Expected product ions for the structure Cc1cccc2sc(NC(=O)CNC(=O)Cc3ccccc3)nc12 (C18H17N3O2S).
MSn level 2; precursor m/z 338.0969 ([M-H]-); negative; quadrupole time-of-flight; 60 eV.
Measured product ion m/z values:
strong (>30%): 148.023 [C8H6NS-] 162.026 [C8H6N2S-] 163.034 [C8H7N2S-]
medium (5-30%): 138.039
weak (<5%): 117.034 [C8H5O-] 161.019 [C8H5N2S-] 177.047
